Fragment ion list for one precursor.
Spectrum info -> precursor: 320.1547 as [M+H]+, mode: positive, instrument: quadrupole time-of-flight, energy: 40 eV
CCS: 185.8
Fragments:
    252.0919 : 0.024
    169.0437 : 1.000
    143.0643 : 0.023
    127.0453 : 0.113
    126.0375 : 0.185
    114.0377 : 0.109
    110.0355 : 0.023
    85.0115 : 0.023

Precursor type [M+H]+; M(neutral) = 320.1547 - 1.0073 = 319.1474 Da.
Elemental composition C15H21N5OS (+2.3 ppm, RDBE 8), picked from 32 formulas within 10 ppm.
Observed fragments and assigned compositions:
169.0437 C7H9N2OS+, loss of C8H13N3
127.0453 C6H9NS+, loss of C9H13N4O
126.0375 C6H8NS+, loss of C9H14N4O
114.0377 C5H8NS+, loss of C10H14N4O
The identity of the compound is Cc1nc(C)c(CNC(=O)Nc2cnn(C(C)C3CC3)c2)s1, formula C15H21N5OS.
